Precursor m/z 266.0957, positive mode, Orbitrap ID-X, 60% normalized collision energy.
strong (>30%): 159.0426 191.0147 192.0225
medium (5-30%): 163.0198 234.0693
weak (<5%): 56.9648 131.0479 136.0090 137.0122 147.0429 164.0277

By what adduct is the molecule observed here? [M+H]+
Neutral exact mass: 265.0885
Which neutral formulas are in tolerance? C12H15N3O2S (-0.3 ppm), C20H11N (-2.7 ppm), C7H16ClN7S (+2.9 ppm); 11 CHNOPSFCl formulas within 5 ppm
Proposed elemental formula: C12H15N3O2S
What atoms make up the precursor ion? C12H16N3O2S+
Which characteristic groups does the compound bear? methoxy, carbamate, thioether, benzene ring, imidazole
Compound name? albendazole
Suggested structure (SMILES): CCCSc1ccc2nc(NC(=O)OC)[nH]c2c1
